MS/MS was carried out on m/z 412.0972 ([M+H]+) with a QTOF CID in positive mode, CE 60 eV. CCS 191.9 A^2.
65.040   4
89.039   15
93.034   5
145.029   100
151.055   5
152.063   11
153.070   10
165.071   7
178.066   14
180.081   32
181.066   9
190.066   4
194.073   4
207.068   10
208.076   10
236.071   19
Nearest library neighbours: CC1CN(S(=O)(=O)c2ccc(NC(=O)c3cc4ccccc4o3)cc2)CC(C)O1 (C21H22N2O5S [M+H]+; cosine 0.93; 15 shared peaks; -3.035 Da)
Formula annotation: C20H17N3O5S
Main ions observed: 236.071 C15H10NO2+, 208.076 C14H10NO+, 190.066 C14H8N+, 145.029 C9H5O2+, 89.039 C7H5+
Which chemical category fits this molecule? Benzene and substituted derivatives
Putative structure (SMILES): Cc1noc(NS(=O)(=O)c2ccc(NC(=O)c3cc4ccccc4o3)cc2)c1C
